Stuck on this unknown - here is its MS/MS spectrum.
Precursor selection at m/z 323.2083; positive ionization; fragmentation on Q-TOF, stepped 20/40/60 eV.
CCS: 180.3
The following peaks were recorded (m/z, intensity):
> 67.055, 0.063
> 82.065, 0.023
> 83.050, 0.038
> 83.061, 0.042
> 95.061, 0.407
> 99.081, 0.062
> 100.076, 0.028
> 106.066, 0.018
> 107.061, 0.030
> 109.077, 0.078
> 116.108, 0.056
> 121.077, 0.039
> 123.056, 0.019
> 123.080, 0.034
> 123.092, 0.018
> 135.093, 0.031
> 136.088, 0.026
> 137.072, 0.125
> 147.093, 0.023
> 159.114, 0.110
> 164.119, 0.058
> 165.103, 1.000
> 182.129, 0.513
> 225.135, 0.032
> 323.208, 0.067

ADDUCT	[M+H]+
FORMULA	C16H26N4O3
GROUPS	methoxy; urea; pyrazole
NAME	3-(1-cyclopropyl-2-methoxyethyl)-1-[(2R,3S)-2-(1-methyl-1H-pyrazol-4-yl)oxan-3-yl]urea
SMILES	n1cc(C2OCCCC2NC(=O)NC(COC)C2CC2)cn1C
